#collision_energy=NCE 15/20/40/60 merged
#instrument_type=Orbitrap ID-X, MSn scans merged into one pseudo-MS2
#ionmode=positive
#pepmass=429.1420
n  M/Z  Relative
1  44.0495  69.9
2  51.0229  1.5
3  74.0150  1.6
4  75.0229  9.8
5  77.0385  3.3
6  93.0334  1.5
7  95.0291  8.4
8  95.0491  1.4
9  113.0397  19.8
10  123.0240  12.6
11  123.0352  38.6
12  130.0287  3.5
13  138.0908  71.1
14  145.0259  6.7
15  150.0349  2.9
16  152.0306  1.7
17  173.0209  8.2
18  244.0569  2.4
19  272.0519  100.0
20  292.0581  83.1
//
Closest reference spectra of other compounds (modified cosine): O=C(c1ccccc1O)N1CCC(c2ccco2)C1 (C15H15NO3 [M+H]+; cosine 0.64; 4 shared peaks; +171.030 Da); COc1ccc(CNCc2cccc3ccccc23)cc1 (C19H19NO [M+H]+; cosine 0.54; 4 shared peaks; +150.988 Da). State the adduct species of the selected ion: [M+H]+. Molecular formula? C23H19F3N2O3. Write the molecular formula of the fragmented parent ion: C23H20F3N2O3+. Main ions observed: 292.0581 C15H9F3NO2+; 272.0519 C15H8F2NO2+; 138.0908 C8H12NO+; 75.0229 C6H3+; 44.0495 C2H6N+. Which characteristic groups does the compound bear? amide; benzene ring; trifluoromethyl. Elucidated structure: O=C(NCCOc1ccccc1)c1ccccc1NC(=O)c1ccccc1C(F)(F)F. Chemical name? N-(2-phenoxyethyl)-2-{[2-(trifluoromethyl)benzoyl]amino}benzamide.
